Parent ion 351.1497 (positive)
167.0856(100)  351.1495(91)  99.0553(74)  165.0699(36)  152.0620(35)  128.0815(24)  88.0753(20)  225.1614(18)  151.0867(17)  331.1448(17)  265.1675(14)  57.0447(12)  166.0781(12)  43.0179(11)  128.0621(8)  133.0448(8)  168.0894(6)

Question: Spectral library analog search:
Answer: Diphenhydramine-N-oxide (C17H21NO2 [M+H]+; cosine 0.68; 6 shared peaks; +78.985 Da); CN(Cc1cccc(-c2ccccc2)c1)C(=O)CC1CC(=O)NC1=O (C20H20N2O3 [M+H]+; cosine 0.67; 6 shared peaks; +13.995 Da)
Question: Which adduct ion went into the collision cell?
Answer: [M+Na]+
Question: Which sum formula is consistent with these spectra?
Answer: C19H21FN2O2
Question: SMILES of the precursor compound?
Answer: CC(NC(=O)C(c1ccccc1)c1ccccc1)C(=O)NCCF
Question: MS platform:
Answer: Orbitrap ID-X, MSn scans merged into one pseudo-MS2
Question: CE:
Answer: merged NCE 20/30/40/60
